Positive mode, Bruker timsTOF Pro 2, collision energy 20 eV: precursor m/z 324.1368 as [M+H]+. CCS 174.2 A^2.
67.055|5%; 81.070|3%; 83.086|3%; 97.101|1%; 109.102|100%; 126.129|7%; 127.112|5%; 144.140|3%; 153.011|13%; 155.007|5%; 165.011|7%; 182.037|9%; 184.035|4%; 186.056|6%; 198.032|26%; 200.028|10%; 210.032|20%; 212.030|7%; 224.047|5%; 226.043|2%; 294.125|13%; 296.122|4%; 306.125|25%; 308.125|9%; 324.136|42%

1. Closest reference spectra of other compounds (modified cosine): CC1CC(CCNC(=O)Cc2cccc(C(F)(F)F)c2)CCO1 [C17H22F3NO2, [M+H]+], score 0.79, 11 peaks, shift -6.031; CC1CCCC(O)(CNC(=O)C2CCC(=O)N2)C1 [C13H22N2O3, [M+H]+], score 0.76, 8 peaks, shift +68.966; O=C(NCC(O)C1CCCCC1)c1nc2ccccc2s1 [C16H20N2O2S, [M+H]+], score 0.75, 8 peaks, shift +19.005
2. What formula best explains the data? C17H22ClNO3
3. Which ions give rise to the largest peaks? 306.125 C17H21ClNO2+; 210.032 C10H9ClNO2+; 198.032 C9H9ClNO2+; 153.011 C8H6ClO+; 109.102 C8H13+
4. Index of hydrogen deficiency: 7
5. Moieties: amide; benzene ring; aryl chloride
6. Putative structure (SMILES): CC1CC(CCNC(=O)C2COc3ccc(Cl)cc32)CCO1
